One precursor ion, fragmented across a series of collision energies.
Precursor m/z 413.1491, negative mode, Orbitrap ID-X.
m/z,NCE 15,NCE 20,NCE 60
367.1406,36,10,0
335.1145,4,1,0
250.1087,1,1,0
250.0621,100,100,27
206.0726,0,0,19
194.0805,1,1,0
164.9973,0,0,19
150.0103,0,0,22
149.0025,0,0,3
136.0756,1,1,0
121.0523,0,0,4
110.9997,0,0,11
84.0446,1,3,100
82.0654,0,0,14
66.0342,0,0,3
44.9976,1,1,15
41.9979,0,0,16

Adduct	[M+HCOO]-
Fragments	206.0726 C12H13ClN-; 150.0103 C8H5ClN-; 110.9997 C6H4Cl-; 84.0446 C4H6NO-; 82.0654 C5H8N-; 44.9976 CHO2-; 41.9979 CNO-
Formula	C18H25ClN2O4
Smiles	C(CCNC(=O)C(CC(C)C)NC(=O)c1ccc(Cl)cc1)C(=O)OC
